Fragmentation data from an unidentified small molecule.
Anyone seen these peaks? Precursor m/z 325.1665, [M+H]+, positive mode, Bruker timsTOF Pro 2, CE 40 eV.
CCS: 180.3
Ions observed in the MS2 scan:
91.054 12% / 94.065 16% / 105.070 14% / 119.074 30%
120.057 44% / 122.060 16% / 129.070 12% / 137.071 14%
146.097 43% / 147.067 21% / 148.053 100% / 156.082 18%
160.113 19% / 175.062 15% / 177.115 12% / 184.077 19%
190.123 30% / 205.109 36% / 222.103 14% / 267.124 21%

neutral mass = 324.1586
formula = C18H20N4O2
rdbe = 11
smiles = CC1COC(c2ccccc2)CN1Cc1cc(=O)n2nccc2[nH]1
